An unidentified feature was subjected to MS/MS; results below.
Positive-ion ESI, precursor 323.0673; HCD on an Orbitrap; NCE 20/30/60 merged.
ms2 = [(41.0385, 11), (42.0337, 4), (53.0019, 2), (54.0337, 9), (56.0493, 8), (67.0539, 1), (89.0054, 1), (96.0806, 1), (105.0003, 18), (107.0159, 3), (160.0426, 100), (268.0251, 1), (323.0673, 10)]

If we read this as [M+H]+, the neutral should be 323.0673 - 1.0073 = 322.0600 Da.
Formula: C12H13F3N2O3S, +0.4 ppm, RDBE 6 (one of 44 candidates at 5 ppm).
Here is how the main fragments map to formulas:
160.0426 C6H10NO2S+, loss of C6H4F3NO
105.0003 C3H5O2S+, loss of C9H9F3N2O
56.0493 C3H6N+, loss of C9H8F3NO3S
54.0337 C3H4N+, loss of C9H10F3NO3S
42.0337 C2H4N+, loss of C10H10F3NO3S
41.0385 C3H5+, loss of C9H9F3N2O3S
Possible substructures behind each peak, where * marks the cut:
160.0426 *C1CN(S(=O)(=O)C2CC2)C1
105.0003 *S(=O)(=O)C1CC1
56.0493 *C1CN(*)C1
54.0337 *C1CN(*)C1
Candidate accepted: O=S(=O)(C1CC1)N1CC(Oc2ccnc(C(F)(F)F)c2)C1, C12H13F3N2O3S.
